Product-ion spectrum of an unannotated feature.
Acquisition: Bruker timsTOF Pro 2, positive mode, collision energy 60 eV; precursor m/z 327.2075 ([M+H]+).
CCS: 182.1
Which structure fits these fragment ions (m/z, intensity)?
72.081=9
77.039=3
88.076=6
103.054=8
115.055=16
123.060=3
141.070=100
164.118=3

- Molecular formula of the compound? C20H26N2O2
- Please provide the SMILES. CC(C)(CNC(=O)Cc1ccc2ccccc2c1)N1CCOCC1
